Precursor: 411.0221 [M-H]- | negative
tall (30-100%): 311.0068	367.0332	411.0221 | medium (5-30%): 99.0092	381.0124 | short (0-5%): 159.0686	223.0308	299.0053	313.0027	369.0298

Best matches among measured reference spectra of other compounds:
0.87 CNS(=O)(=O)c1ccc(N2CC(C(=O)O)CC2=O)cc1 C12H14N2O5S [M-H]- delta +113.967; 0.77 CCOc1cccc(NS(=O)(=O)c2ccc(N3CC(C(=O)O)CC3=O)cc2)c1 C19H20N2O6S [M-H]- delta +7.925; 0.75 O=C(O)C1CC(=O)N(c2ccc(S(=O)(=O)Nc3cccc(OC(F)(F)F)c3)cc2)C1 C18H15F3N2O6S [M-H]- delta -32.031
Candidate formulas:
C17H14ClFN2O5S (-0.5 ppm), C28H9ClO2 (+0.7 ppm), C18H15ClFO6P (+3.6 ppm), C10H12Cl2F2N10S (-4.5 ppm); 291 CHNOPSFCl formulas within 10 ppm
Write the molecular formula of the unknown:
C17H14ClFN2O5S
Which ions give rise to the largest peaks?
367.0332 C16H13ClFN2O3S-, 311.0068 C13H9ClFN2O2S-, 99.0092 C4H3O3-
Resolved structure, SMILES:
O=C(O)C1CC(=O)N(c2ccc(S(=O)(=O)Nc3cccc(Cl)c3F)cc2)C1
Instrument:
Bruker timsTOF Pro 2
Which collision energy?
20 eV
CCS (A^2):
193.9
